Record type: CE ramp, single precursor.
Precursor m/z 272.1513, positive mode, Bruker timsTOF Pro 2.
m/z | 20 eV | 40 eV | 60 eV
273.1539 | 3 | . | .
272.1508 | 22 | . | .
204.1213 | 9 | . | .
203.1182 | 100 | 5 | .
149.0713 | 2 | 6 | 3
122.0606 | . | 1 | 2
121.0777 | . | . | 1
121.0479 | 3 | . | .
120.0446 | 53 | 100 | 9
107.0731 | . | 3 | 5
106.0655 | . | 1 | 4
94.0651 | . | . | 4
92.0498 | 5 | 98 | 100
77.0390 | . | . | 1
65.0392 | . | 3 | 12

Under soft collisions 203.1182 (C12H15N2O+) leads; under hard collisions 92.0498 (C6H6N+) leads.
adduct	[M+H]+
formula	C14H17N5O
smiles	n1nccn1C1CCCN(C(=O)c2cncc(C)c2)C1
